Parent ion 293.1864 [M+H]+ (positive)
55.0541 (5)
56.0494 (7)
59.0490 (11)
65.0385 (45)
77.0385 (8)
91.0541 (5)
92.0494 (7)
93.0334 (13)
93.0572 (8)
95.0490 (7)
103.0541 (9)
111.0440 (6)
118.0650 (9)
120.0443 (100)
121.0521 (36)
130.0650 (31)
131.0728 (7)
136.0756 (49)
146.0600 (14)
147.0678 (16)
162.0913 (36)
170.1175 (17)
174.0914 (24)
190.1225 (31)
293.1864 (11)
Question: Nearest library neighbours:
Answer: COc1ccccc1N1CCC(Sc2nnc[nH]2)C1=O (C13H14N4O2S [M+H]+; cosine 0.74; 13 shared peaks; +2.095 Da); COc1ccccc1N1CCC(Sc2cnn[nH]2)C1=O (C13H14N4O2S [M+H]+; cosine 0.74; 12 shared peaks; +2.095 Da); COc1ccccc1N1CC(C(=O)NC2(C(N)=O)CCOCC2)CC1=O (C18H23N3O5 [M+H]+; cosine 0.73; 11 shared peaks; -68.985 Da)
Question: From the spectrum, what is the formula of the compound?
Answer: C16H24N2O3
Question: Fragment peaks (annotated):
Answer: 190.1225 C12H16NO+; 174.0914 C11H12NO+; 162.0913 C10H12NO+; 136.0756 C8H10NO+; 130.0650 C9H8N+; 121.0521 C7H7NO+; 120.0443 C7H6NO+; 65.0385 C5H5+
Question: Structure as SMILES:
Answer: COc1ccccc1N1CCC(NC(=O)C(C)OC)CC1
Question: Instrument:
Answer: Orbitrap ID-X, MSn scans merged into one pseudo-MS2
Question: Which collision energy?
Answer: merged NCE 20/40/45/60
